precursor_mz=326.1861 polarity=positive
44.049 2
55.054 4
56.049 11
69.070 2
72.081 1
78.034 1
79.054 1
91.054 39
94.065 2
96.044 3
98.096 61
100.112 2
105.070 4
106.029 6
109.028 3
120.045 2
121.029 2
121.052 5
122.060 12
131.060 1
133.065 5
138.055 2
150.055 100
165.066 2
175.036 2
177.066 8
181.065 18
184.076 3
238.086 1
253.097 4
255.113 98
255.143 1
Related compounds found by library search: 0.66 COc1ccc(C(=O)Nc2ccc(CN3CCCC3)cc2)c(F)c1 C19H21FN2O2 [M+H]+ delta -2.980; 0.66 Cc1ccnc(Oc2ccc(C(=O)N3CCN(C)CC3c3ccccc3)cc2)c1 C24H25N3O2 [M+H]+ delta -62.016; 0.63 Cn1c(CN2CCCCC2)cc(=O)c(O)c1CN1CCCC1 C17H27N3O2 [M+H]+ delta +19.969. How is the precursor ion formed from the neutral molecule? [M+H]+. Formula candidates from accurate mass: C9H21F2N9O2 (+0.6 ppm), C19H23N3O2 (-0.6 ppm), C10H25FN7O2P (-1.0 ppm), C14H23F4N3O (+3.4 ppm), C16H24FN3O3 (-4.1 ppm); 13 CHNOPSFCl formulas within 5 ppm. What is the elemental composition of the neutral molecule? C19H23N3O2. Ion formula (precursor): C19H24N3O2+. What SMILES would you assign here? C1CCN(CCn2cc(C(=O)NCc3ccccc3)ccc2=O)C1. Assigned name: N-BENZYL-6-OXO-1-[2-(PYRROLIDIN-1-YL)ETHYL]-1,6-DIHYDROPYRIDINE-3-CARBOXAMIDE. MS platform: Orbitrap ID-X. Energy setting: NCE 60.
